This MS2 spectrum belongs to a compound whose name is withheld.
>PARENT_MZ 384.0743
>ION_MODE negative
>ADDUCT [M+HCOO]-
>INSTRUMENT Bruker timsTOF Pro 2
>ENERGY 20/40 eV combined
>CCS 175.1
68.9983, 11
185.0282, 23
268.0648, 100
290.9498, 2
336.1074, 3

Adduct [M+HCOO]- -> M = 384.0743 - 44.9982 = 339.0761 Da
Elemental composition C13H16F3NO4S (+2.6 ppm, RDBE 5), picked from 89 formulas within 10 ppm.
With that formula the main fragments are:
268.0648 C12H14NO4S-, loss of C2H3F3O2
185.0282 C8H9O3S-, loss of C6H8F3NO3
Matched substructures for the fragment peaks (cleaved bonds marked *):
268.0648 *C1(O)CCN(S(=O)(=O)c2cc(C)ccc2OC)C1
185.0282 *S(=O)(=O)c1cc(C)ccc1OC
We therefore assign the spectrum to COc1ccc(C)cc1S(=O)(=O)N1CCC(O)(C(F)(F)F)C1, a compound of formula C13H16F3NO4S.
Isomers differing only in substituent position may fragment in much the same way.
